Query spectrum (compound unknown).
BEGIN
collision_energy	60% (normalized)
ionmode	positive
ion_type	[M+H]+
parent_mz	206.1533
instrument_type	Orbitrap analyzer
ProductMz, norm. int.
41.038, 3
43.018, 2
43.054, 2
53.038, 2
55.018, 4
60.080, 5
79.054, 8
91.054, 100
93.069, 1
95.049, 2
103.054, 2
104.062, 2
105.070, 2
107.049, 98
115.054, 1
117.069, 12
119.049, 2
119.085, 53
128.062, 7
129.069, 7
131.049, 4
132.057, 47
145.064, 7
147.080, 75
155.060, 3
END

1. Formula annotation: C13H19NO
2. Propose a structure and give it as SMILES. CCCNC1CCc2c(O)cccc2C1
